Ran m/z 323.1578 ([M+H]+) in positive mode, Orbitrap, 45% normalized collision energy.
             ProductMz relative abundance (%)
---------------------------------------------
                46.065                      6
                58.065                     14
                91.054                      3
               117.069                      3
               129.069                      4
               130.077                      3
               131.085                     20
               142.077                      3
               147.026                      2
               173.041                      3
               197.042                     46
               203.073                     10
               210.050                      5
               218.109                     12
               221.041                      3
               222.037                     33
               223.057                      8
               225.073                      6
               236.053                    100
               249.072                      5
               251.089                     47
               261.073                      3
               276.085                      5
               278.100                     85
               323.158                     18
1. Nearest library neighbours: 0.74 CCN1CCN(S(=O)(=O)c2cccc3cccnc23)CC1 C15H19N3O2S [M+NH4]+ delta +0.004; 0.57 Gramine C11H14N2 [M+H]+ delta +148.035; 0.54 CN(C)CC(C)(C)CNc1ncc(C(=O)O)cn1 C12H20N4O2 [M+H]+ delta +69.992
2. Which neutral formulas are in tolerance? C20H22N2S (+0.5 ppm), C15H25F2O3P (-1.3 ppm), C19H24ClFO (+1.7 ppm), C10H20F2N8S (+1.7 ppm), C8H22F3N6O2P (+3.5 ppm); 19 CHNOPSFCl formulas within 5 ppm
3. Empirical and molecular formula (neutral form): C20H22N2S
4. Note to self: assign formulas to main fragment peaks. 278.100 C18H16NS+; 251.089 C17H15S+; 236.053 C15H10NS+; 222.037 C14H8NS+; 218.109 C17H14+; 197.042 C13H9S+; 131.085 C10H11+; 58.065 C3H8N+
5. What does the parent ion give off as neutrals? C2H7N (dimethylamine or ethylamine) to 278.100
6. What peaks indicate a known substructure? 58.065 = dimethyliminium
7. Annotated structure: CN(C)CCCC1c2ccccc2Sc2ccccc2C1C#N
